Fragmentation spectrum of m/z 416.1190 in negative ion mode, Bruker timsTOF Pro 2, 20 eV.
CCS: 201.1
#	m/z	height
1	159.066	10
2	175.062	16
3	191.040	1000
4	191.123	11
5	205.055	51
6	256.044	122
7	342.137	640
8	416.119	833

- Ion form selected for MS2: [M-H]-
- Formula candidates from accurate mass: C22H19N5O2S (+0.8 ppm), C13H28ClN5O4S2 (-2.0 ppm), C27H19N3S (-8.9 ppm); 179 CHNOPSFCl formulas within 10 ppm
- Assigned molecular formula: C22H19N5O2S
- Assigned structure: Cn1c(SCC(=O)Nc2ccc(Oc3ccccc3)cc2)nnc1-c1ccncc1
